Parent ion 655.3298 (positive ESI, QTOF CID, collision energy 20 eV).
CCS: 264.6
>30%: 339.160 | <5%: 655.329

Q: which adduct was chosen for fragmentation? [2M+Na]+. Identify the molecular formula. C17H21FN4O.
